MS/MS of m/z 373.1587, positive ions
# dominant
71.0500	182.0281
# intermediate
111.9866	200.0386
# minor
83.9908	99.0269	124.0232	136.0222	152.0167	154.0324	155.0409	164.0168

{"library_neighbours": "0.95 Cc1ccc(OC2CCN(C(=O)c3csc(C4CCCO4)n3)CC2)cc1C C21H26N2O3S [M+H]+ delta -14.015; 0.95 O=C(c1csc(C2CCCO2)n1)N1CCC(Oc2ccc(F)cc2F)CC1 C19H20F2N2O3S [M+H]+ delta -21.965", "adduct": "[M+H]+", "formula": "C20H24N2O3S", "fragments": "182.0281 C8H8NO2S+; 111.9866 C4H2NOS+; 71.0500 C4H7O+", "rdbe": "10", "groups": "amide; benzene ring; piperidine; thiazole", "smiles": "Cc1ccc(OC2CCN(C(=O)c3csc(C4CCCO4)n3)CC2)cc1", "instrument": "Bruker timsTOF Pro 2", "collision_energy": "60 eV", "ccs": "195.9"}
